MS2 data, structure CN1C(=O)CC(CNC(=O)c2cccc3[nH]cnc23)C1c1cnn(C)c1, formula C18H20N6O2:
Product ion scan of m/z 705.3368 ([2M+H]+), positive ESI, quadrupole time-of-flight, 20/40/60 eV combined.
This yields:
Intense, above 30% of base peak: 353.1718,192.1131
Moderate, 5-30%: 174.0658,110.0612,145.0399
Faint, below 5%: 180.1132,161.0700,135.0924
Collision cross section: 270.2
